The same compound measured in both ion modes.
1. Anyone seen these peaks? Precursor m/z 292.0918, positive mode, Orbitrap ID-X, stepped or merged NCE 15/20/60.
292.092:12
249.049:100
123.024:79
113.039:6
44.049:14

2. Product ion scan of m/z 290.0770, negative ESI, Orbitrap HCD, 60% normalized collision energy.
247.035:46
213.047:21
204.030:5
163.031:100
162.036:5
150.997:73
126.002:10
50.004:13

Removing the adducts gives 291.0845 from 292.0918 as [M+H]+, 291.0843 from 290.0770 as [M-H]-.
1. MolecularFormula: C14H14FN3OS
2. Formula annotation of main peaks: from the [M-H]- precursor, 247.035 C12H8FN2OS-; 150.997 C6H3N2OS-
3. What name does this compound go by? 3-FLUORO-N-{5-METHYL-4H,5H,6H,7H-[1,3]THIAZOLO[5,4-C]PYRIDIN-2-YL}BENZAMIDE
4. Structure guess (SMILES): CN1CCc2nc(NC(=O)c3cccc(F)c3)sc2C1
